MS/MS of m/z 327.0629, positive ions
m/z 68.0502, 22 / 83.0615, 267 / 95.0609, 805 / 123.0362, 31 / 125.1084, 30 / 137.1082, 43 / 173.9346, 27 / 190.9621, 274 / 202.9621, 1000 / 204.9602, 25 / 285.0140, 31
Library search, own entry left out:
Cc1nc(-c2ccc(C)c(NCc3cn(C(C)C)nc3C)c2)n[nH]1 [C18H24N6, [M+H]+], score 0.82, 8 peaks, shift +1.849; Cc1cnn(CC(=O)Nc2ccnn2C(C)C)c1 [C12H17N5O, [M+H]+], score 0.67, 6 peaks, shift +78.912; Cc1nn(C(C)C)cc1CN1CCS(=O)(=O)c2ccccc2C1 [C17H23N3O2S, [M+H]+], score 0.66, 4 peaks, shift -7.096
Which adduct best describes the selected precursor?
[M+H]+
Q: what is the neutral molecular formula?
C13H16BrFN4
Main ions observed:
202.9621 C6H5BrFN2+; 190.9621 C5H5BrFN2+; 137.1082 C8H13N2+; 95.0609 C5H7N2+; 83.0615 C4H7N2+
Precursor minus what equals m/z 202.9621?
C7H12N2
Q: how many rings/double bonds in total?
7
Which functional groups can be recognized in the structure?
pyridine; pyrazole; aryl fluoride; aryl bromide
What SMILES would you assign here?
Cc1nn(C(C)C)cc1CNc1ncc(F)cc1Br
MS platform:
Bruker timsTOF Pro 2
CE:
40 eV
